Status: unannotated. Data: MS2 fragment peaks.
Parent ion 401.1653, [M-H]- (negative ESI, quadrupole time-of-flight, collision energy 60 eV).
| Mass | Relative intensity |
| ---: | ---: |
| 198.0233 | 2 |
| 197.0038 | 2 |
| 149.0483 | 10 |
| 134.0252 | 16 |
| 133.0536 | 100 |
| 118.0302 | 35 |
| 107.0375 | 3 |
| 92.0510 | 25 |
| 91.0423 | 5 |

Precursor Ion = C20H25N4O3S-
Formula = C20H26N4O3S
Rdbe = 10
Groups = amide, tertiary amine, aniline nitrogen, sulfonamide, benzene ring, piperazine
Smiles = CC(=O)Nc1ccc(S(=O)(=O)NCCN2CCN(c3ccccc3)CC2)cc1
Name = N-(4-{[2-(4-phenylpiperazin-1-yl)ethyl]sulfamoyl}phenyl)acetamide
